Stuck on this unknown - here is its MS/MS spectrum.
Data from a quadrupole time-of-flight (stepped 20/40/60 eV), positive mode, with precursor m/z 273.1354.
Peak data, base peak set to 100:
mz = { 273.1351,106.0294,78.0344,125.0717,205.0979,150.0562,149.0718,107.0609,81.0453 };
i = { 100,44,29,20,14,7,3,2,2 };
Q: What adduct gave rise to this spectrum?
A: [M+H]+
Q: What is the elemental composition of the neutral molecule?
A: C14H16N4O2
Q: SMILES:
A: O=C(c1cccnc1)N1CCOC(Cn2cccn2)C1
Q: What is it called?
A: 2-[(1H-pyrazol-1-yl)methyl]-4-(pyridine-3-carbonyl)morpholine
